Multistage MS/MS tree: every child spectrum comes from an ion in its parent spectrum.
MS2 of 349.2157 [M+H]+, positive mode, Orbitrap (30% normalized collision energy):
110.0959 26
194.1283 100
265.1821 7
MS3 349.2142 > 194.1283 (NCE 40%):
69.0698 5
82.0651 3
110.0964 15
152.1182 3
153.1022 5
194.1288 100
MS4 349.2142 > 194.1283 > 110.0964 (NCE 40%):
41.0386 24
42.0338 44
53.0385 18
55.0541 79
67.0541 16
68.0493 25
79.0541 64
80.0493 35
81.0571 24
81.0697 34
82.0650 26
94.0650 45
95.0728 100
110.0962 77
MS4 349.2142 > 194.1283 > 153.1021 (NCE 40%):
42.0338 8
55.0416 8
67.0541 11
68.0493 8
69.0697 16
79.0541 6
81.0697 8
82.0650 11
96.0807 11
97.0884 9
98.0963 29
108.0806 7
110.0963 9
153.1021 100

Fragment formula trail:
C17H26FN6O+ -(C7H10FN3)-> C10H16N3O+ -(C3H4N2O)-> C7H12N+
C17H26FN6O+ -(C7H10FN3)-> C10H16N3O+ -(C2H3N)-> C8H13N2O+
1. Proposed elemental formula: C17H25FN6O
2. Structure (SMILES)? CCc1ncnc(N(C)CC2CCN(Cc3noc(C)n3)CC2)c1F
